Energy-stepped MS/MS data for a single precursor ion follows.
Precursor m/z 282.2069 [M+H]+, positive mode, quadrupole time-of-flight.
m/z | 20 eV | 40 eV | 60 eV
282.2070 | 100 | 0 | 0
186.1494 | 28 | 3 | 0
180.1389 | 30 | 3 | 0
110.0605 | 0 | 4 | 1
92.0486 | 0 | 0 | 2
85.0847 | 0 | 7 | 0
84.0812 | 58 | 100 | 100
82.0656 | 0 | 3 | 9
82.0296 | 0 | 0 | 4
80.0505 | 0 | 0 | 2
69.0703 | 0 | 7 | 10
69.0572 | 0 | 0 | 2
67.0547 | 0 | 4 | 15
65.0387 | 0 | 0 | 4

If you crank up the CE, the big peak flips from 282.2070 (C16H28NO3+) to 84.0812 (C5H10N+).
FRAGMENTS	186.1494 C10H20NO2+, 180.1389 C11H18NO+, 84.0812 C5H10N+, 69.0703 C5H9+, 67.0547 C5H7+
FORMULA	C16H27NO3
SMILES	O=C(CC1CCC1)N1CCC(OCC2CCOC2)CC1
NAME	2-cyclobutyl-1-{4-[(oxolan-3-yl)methoxy]piperidin-1-yl}ethan-1-one
